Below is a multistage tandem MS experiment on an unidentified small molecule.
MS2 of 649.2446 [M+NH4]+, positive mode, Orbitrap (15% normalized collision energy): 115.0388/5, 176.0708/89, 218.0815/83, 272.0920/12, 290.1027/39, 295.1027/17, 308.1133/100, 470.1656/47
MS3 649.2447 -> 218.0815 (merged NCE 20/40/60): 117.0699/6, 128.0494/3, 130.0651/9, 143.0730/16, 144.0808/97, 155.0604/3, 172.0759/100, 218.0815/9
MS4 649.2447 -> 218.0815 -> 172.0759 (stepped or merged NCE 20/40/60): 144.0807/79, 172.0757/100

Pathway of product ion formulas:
C27H41N2O16+ -(C15H29NO13)-> C12H12NO3+ -(CH2O2)-> C11H10NO+
{"formula": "C27H37NO16", "smiles": "O=C(O)Cc1cn(C2OCC(OC3OC(CO)C(O)C(O)C3O)C(O)C2OC2OC(CO)C(O)C(O)C2O)c2ccccc12"}
